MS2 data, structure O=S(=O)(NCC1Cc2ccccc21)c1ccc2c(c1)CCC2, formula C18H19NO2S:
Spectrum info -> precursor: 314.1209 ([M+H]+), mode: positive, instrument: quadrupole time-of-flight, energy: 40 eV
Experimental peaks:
[91.0553 (17) = C7H7+; 115.0552 (46) = C9H7+; 117.0708 (100) = C9H9+; 181.0327 (4) = C9H9O2S+]
Collision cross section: 172.6
